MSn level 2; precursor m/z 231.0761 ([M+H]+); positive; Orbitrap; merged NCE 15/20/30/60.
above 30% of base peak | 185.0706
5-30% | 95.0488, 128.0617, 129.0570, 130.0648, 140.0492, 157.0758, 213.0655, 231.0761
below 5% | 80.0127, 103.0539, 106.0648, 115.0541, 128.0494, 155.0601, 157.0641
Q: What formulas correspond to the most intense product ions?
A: 213.0655 C12H9N2O2+, 185.0706 C11H9N2O+, 157.0758 C10H9N2+
Q: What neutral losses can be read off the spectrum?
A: H2O (water) to 213.0655; CH2O2 (formic acid (or H2O + CO)) to 185.0706
Q: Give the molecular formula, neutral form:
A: C12H10N2O3
Q: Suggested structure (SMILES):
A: C(C(=O)O)n1nc(-c2ccccc2)ccc1=O
